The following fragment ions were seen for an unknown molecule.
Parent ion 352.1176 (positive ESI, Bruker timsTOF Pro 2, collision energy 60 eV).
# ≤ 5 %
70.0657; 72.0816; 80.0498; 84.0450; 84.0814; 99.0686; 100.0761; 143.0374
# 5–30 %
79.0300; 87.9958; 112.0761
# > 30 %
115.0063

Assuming [M+H]+, subtracting the adduct gives 352.1176 - 1.0073 = 351.1103 Da for the neutral.
Accurate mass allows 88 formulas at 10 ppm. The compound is C15H18ClN5O3 (+1.4 ppm, 9 rings plus double bonds).
So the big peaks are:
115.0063 C4H4ClN2+, loss of C11H15N3O3
112.0761 C6H10NO+, loss of C9H9ClN4O2
79.0300 C4H3N2+, loss of C11H16ClN3O3
Interpreted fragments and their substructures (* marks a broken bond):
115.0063 *Cn1cc(Cl)cn1
79.0300 *Cn1cc(*)cn1
Everything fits CC1CN(C(=O)Cn2cc(Cl)cn2)CC(c2nc(C3CC3)no2)O1, a C15H18ClN5O3 molecule.
